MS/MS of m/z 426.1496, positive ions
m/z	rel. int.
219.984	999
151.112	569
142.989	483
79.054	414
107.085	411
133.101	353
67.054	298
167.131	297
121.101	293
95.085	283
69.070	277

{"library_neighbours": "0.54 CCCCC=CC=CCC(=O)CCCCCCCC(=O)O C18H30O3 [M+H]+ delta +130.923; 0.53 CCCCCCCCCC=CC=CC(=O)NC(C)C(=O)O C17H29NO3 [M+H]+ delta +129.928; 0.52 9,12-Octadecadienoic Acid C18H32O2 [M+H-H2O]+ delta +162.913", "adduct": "[M+H]+", "neutral_mass": "425.1428", "candidate_formulas": "C12H24FN9O3S2 (-1.0 ppm), C21H28ClNO4S (-1.0 ppm), C21H21FN5O2P (+1.5 ppm), C19H27ClF3NO2S (+4.7 ppm), C13H26F3N3O7S (-4.8 ppm); 91 CHNOPSFCl formulas within 5 ppm", "formula": "C21H28ClNO4S", "fragments": "151.112 C10H15O+; 107.085 C8H11+; 79.054 C6H7+", "groups": "sulfonamide; benzene ring; aryl chloride", "smiles": "O=S(=O)(c1cc(Cl)ccc1OCC1CCC1)N1CC2(CCOCC2)C1C1CC1", "instrument": "Orbitrap ID-X", "collision_energy": "stepped or merged NCE 15/20/60"}
